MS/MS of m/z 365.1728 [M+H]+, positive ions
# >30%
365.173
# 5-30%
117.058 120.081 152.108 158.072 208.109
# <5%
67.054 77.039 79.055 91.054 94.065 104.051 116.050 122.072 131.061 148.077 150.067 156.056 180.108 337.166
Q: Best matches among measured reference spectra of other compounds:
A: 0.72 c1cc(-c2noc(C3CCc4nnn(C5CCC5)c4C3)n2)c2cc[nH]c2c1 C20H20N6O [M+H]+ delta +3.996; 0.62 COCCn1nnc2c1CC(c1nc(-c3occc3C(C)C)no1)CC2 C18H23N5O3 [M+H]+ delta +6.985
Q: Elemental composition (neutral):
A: C19H20N6O2
Q: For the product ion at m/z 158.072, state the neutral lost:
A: C10H13N3O2
Q: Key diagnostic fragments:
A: 77.039 = phenyl
Q: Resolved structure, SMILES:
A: COCCn1nnc2c1CC(c1nc(-c3cccc4[nH]ccc34)no1)CC2
Q: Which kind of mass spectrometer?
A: Bruker timsTOF Pro 2
Q: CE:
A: 20/40/60 eV combined
Q: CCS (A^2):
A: 188.4
